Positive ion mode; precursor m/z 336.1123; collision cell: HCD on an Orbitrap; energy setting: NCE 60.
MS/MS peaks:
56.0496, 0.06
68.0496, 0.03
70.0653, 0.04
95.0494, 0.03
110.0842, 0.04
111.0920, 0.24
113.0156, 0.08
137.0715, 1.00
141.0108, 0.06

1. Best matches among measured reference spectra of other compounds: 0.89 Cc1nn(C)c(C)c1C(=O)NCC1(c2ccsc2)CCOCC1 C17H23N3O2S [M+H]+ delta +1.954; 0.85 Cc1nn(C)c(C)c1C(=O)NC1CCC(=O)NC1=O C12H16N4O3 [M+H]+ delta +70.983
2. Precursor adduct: [M+H]+
3. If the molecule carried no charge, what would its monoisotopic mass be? 335.1037
4. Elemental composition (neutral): C16H18ClN3O3
5. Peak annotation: 137.0715 C7H9N2O+; 113.0156 C6H6Cl+; 111.0920 C6H11N2+; 110.0842 C6H10N2+
6. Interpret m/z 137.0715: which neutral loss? C9H10ClNO2
7. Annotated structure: Cc1nn(C)c(C)c1C(=O)NC(CC(=O)O)c1cccc(Cl)c1
8. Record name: 3-(3-chlorophenyl)-3-[(1,3,5-trimethyl-1H-pyrazol-4-yl)formamido]propanoic acid
